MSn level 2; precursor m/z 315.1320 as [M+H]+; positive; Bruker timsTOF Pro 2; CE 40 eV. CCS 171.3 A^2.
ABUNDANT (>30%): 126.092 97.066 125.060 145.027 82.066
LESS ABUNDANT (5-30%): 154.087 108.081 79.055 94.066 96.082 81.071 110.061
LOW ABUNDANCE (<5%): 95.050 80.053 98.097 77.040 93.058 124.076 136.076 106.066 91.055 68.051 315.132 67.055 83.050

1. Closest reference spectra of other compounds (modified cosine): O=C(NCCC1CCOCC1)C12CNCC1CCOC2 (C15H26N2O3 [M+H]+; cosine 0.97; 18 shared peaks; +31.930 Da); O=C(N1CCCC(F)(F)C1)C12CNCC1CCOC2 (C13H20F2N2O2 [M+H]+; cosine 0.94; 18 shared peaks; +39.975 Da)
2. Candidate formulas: C16H21F2O2P (0.0 ppm), C15H17F3N2O2 (+1.6 ppm), C12H18F4N2O3 (-2.0 ppm), C11H24FN2O3PS (+5.7 ppm); 47 CHNOPSFCl formulas within 10 ppm
3. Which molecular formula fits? C15H17F3N2O2
4. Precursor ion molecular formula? C15H18F3N2O2+
5. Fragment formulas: 154.087 C8H12NO2+; 145.027 C7H4F3+; 126.092 C7H12NO+; 125.060 C7H9O2+; 97.066 C6H9O+; 96.082 C6H10N+; 82.066 C5H8N+; 81.071 C6H9+
6. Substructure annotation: amide, secondary amine, benzene ring, pyrrolidine, aryl fluoride
7. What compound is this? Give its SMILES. O=C(NCc1c(F)cc(F)cc1F)C12CNCC1CCOC2
